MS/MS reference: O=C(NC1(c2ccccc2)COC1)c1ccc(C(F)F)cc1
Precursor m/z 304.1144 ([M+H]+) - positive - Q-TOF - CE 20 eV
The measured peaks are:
peaks = {91.055: 2, 105.071: 2, 133.066: 11, 154.047: (3, "C8H6F2N+"), 155.031: (100, "C8H5F2O+"), 172.058: (4, "C8H8F2NO+"), 286.105: (12, "C17H14F2NO+"), 304.115: (59, "C17H16F2NO2+")}
Collision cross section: 170.2
